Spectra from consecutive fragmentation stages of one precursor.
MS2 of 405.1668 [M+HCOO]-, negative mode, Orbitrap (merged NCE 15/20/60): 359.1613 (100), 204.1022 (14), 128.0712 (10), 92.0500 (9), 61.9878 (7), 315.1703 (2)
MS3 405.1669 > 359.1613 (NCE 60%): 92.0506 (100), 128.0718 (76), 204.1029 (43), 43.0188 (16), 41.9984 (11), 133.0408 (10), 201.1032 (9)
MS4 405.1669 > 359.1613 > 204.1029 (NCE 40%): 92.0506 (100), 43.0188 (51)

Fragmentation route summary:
C20H25N2O7- -(CH2O2)-> C19H23N2O5- -(C7H9NO3)-> C12H14NO2-
{"formula": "C19H24N2O5", "name": "1-[4-(oxane-3-amido)benzoyl]piperidine-4-carboxylic acid", "smiles": "O=C(O)C1CCN(C(=O)c2ccc(NC(=O)C3CCCOC3)cc2)CC1"}
